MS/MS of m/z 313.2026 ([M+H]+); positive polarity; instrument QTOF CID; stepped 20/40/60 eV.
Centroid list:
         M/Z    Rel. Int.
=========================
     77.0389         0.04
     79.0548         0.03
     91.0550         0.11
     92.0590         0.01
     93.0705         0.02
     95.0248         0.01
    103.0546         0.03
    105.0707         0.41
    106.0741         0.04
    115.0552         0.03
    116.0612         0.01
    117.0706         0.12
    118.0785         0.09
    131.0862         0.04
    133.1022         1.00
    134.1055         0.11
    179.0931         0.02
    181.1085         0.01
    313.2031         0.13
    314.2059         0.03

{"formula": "C18H24N4O", "smiles": "CC(C)c1ccc(CN2CCN(C(=O)c3cn[nH]c3)CC2)cc1", "name": "1-{[4-(propan-2-yl)phenyl]methyl}-4-(1H-pyrazole-4-carbonyl)piperazine"}
